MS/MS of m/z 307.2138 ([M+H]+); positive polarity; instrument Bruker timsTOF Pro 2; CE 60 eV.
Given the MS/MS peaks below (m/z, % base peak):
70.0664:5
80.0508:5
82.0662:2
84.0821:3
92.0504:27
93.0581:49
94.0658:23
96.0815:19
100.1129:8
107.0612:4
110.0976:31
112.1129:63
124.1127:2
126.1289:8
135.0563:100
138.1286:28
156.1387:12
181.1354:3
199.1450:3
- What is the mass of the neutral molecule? 306.2056
- Elemental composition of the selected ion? C16H27N4O2+
- Peak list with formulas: 138.1286 C9H16N+; 135.0563 C7H7N2O+; 112.1129 C7H14N+; 110.0976 C7H12N+; 96.0815 C6H10N+; 94.0658 C6H8N+; 93.0581 C6H7N+; 92.0504 C6H6N+
- What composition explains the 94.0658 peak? C6H8N+
- If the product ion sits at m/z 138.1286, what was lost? C7H11N3O2
- Formula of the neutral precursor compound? C16H26N4O2
- Index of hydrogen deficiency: 6
- Which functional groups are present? alcohol; tertiary amine; urea; pyridine; piperidine
- Putative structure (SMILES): CC1CCN(CC(O)CNC(=O)NCc2ccncc2)CC1
